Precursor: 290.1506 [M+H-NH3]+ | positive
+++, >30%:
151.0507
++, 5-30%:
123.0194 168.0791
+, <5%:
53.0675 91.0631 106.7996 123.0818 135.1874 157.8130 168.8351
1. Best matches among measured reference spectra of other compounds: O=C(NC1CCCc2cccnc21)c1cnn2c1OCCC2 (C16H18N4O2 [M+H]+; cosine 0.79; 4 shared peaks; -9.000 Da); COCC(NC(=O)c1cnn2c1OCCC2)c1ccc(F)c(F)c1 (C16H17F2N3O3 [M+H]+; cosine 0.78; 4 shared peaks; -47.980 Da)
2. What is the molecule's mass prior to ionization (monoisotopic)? 306.1692
3. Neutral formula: C15H22N4O3
4. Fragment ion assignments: 151.0507 C7H7N2O2+; 123.0194 C5H3N2O2+
5. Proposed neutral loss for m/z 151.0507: C8H13NO
6. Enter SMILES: NC(=O)CC1(NC(=O)c2cnn3c2OCCC3)CCCCC1
7. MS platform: Bruker timsTOF Pro 2
8. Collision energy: 40 eV
9. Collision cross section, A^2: 170.8
